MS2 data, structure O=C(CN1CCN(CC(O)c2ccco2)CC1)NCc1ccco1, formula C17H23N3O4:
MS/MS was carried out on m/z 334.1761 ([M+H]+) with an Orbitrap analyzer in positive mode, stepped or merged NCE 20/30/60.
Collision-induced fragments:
334.1758 = 49.6% (C17H24N3O4+)
316.1656 = 87.3% (C17H22N3O3+)
236.1392 = 7.5% (C12H18N3O2+)
235.1316 = 16.5%
234.1237 = 48.4% (C12H16N3O2+)
221.1160 = 9.4%
209.1286 = 7.9% (C11H17N2O2+)
191.1179 = 97.6% (C11H15N2O+)
178.1101 = 21.4% (C10H14N2O+)
177.1024 = 5.5% (C10H13N2O+)
154.0975 = 4.5% (C7H12N3O+)
135.0917 = 4.9% (C8H11N2+)
111.0916 = 3.9% (C6H11N2+)
97.0759 = 100.0% (C5H9N2+)
95.0490 = 13.1% (C6H7O+)
81.0333 = 64.3% (C5H5O+)
70.0649 = 35.2% (C4H8N+)
58.0649 = 4.0% (C3H8N+)
56.0493 = 6.1% (C3H6N+)
53.0384 = 6.8% (C4H5+)
